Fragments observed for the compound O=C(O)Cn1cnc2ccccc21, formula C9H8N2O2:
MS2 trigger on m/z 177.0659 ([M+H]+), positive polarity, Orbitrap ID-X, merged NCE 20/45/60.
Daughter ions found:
```
177.0658	1.000
131.0601	0.473
132.0679	0.140
104.0492	0.069
118.0523	0.067
119.0601	0.044
92.0492	0.022
95.0489	0.021
```
